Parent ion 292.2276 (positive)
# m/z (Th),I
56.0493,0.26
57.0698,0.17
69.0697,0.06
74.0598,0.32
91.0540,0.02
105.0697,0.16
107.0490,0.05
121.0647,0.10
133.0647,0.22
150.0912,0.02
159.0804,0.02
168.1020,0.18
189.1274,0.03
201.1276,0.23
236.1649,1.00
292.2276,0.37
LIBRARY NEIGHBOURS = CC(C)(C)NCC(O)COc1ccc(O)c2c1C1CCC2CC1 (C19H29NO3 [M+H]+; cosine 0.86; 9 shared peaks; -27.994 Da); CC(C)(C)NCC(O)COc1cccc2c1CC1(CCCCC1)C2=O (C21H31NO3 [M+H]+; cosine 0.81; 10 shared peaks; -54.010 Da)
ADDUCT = [M+H]+
FORMULA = C18H29NO2
PRECURSOR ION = C18H30NO2+
FRAGMENTS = 236.1649 C14H22NO2+; 74.0598 C3H8NO+; 56.0493 C3H6N+
NEUTRAL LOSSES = C4H8 (butene) to 236.1649
CLASS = Benzenoids > Phenol ethers
SMILES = CC(C)(C)NCC(O)COc1ccccc1C1CCCC1
NAME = penbutolol
INSTRUMENT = Orbitrap ID-X
COLLISION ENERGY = NCE 20/30/60 merged
